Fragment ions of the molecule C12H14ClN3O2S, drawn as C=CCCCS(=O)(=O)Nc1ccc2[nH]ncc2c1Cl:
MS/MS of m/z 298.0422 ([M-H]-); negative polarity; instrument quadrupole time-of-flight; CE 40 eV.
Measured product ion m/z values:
S (>30%): [129.033,165.010,166.018 [C7H5ClN3-]]
M (5-30%): [137.998]
W (<5%): [102.022,139.007,145.027,228.971 [C7H4ClN3O2S-]]
